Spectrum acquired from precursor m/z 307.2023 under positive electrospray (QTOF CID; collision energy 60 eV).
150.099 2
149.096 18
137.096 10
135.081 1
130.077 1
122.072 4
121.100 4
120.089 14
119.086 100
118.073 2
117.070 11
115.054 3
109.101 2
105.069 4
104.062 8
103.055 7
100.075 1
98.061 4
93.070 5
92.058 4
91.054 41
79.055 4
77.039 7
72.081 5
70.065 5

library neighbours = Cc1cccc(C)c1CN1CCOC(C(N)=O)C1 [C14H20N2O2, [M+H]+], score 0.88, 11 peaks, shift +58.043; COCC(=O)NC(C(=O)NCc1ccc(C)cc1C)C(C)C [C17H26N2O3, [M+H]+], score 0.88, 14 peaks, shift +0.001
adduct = [M+H]+
formula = C17H26N2O3
fragments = 149.096 C10H13O+; 119.086 C9H11+; 91.054 C7H7+
smiles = Cc1cc(C)c(C)c(OCCC(=O)NCC(C)(C)C(N)=O)c1
